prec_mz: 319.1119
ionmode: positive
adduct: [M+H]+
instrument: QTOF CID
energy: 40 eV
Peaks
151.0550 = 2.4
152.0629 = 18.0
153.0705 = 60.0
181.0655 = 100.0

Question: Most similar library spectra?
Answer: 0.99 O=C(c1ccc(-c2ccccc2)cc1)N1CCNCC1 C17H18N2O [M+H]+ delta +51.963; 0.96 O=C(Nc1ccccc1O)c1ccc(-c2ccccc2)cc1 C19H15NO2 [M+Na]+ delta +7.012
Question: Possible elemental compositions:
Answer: C9H24ClN4O2PS (0.0 ppm), C16H18N2O3S (+2.5 ppm), C13H17ClF2N4O (-4.0 ppm), C15H21Cl2FN2 (-6.2 ppm), C13H14N6O4 (-9.5 ppm); 65 CHNOPSFCl formulas within 10 ppm
Question: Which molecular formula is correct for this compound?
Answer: C16H18N2O3S
Question: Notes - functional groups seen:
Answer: amide, sulfonamide, benzene ring
Question: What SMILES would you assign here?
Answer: CS(=O)(=O)NCCNC(=O)c1ccc(-c2ccccc2)cc1
